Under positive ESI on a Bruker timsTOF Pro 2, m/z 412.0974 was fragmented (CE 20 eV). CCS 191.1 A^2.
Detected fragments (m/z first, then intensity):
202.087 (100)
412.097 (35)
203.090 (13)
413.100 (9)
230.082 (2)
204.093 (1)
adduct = [M+H]+
formula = C20H17N3O5S
groups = ester; imide; benzene ring; thiazole; pyrimidine
smiles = CC(C)C(C(=O)OCc1cc(=O)n2ccsc2n1)N1C(=O)c2ccccc2C1=O
